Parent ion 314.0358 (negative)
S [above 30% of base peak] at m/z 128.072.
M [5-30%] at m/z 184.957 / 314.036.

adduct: [M-H]-
neutral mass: 315.0429
formula: C14H15Cl2NO3
smiles: O=C(Cc1ccc(Cl)c(Cl)c1)NC1(C(=O)O)CCCC1
instrument: Bruker timsTOF Pro 2
collision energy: 20 eV
ccs: 177.0
